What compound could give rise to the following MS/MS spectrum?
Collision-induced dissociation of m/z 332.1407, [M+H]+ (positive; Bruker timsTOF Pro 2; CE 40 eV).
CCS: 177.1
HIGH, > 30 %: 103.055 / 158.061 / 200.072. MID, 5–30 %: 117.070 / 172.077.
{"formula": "C17H18FN3O3", "smiles": "NC(=O)C1CC(F)CN1C(=O)CCc1ncc(-c2ccccc2)o1", "name": "(2S,4R)-4-fluoro-1-[3-(5-phenyl-1,3-oxazol-2-yl)propanoyl]pyrrolidine-2-carboxamide"}
